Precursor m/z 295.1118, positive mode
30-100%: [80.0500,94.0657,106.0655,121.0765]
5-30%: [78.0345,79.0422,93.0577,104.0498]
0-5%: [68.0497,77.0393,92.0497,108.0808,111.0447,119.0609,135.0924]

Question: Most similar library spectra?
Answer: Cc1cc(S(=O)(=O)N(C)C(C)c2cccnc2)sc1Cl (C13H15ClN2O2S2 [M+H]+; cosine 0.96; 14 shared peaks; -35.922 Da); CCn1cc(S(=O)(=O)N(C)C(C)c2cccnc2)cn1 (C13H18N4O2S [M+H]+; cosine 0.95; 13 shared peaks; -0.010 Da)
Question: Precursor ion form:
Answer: [M+H]+
Question: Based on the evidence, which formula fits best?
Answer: C14H18N2O3S
Question: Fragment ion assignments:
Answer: 121.0765 C7H9N2+, 106.0655 C7H8N+, 80.0500 C5H6N+
Question: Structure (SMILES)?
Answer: Cc1cc(S(=O)(=O)N(C)C(C)c2cccnc2)c(C)o1
Question: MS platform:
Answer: Bruker timsTOF Pro 2
Question: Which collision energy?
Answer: 60 eV
Question: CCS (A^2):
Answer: 169.8
